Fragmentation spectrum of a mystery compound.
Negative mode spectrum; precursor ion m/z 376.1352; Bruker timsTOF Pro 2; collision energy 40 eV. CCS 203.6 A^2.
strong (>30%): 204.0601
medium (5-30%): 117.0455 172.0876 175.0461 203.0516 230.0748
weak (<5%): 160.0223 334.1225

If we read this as [M-H]-, the neutral should be 376.1352 + 1.0073 = 377.1425 Da.
99 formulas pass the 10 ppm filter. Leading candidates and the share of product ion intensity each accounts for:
C13H18F3N7O3 +0.4 ppm, 100%
C19H19N7S +0.6 ppm, 100%
C14H22F2N5O3P -0.9 ppm, 100%
C11H23N9O2S2 +2.3 ppm, 100%
C16H17F2N7O2 +3.4 ppm, 100%
Coverage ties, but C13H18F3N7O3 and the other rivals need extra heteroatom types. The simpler C19H19N7S is right (+0.6 ppm; RDBE 14).
Top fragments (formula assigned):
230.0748 C12H12N3S-, loss of C7H6N4
204.0601 C10H10N3S-, loss of C9H8N4
203.0516 C10H9N3S-, loss of C9H9N4
172.0876 C10H10N3-, loss of C9H8N4S
Correct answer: CCc1ccc(-c2nnc(SC(C)c3nnnn3-c3ccccc3)[nH]2)cc1 with formula C19H19N7S
Stereochemistry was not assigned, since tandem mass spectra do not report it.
